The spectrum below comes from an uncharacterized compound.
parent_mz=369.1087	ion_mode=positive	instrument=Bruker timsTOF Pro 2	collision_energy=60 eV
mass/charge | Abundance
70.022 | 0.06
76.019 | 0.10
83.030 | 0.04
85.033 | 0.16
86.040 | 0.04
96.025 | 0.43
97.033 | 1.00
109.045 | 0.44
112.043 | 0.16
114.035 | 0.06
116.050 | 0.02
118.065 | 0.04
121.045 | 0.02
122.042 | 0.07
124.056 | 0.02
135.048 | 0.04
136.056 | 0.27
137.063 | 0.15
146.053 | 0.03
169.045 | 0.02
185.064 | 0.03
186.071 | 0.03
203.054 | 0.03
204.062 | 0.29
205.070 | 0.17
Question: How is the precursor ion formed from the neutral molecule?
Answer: [M+H]+
Question: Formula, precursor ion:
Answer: C17H19F2N2O3S+
Question: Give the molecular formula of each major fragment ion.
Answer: 136.056 C8H7FN+; 118.065 C8H8N+; 109.045 C7H6F+; 96.025 C5H3FN+; 76.019 C5H2N+
Question: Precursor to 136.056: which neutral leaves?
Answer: C9H12FNO3S
Question: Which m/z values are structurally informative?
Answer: 109.045 = fluorobenzyl
Question: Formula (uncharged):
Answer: C17H18F2N2O3S
Question: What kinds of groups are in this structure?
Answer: sulfonamide, benzene ring, pyridine, morpholine, aryl fluoride
Question: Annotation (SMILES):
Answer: CC1(C)COC(c2cccc(F)c2)CN1S(=O)(=O)c1cncc(F)c1
